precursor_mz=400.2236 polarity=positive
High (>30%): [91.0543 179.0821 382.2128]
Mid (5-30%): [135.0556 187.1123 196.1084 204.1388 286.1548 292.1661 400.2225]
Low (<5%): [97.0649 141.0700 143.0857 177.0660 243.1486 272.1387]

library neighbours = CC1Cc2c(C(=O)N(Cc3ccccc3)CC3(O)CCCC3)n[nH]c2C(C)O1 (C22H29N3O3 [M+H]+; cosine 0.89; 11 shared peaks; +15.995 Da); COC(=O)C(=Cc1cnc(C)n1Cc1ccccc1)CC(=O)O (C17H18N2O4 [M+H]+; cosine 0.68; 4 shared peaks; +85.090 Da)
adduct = [M+H]+
candidate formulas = C22H29N3O4 (+1.3 ppm), C19H33ClF3NO2 (+2.8 ppm), C20H28F3N3O2 (+7.4 ppm); 63 CHNOPSFCl formulas within 10 ppm
formula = C22H29N3O4
diagnostic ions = 91.0543 = benzyl/tropylium
groups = amide, alcohol, benzene ring, pyrazole
smiles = c1cccc(CN(CC2(O)CCOCC2)C(=O)c2n[nH]c3c2CC(C)OC3C)c1
instrument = Bruker timsTOF Pro 2
collision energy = 20/40/60 eV combined
ccs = 201.4
